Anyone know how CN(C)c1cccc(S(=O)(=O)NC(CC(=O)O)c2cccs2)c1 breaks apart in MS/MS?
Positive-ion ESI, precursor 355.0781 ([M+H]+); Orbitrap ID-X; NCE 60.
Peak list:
67.0541;0.02
79.0541;0.02 = C6H7+
85.0105;0.28 = C4H5S+
95.0491;0.03
107.0603;0.04
111.0262;0.05 = C6H7S+
113.0055;1.00 = C5H5OS+
121.0760;0.04
121.0885;0.03 = C8H11N+
122.0838;0.03
185.0380;0.05 = C7H9N2O2S+
186.0458;0.48 = C7H10N2O2S+
201.0694;0.11 = C8H13N2O2S+
